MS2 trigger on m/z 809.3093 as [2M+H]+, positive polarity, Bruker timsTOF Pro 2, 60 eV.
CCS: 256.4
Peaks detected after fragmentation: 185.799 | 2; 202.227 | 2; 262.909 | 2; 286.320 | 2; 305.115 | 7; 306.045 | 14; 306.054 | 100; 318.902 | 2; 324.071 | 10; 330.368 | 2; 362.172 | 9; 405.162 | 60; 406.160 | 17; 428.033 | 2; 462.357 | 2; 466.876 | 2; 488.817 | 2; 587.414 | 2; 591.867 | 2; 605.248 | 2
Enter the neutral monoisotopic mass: 404.1518
Provide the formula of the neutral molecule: C19H24N4O4S
Write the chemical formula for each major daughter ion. 306.054 C13H12N3O4S+
Proposed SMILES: C1C(NC(=O)c2nc(C(=O)N3CCCCCC3)c3ccccn23)CCS1(=O)=O
